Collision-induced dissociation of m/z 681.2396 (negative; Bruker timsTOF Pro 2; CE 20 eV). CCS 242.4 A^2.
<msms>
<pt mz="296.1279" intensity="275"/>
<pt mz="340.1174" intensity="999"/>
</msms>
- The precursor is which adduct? [2M-H]-
- What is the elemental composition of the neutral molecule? C17H18F3NO3
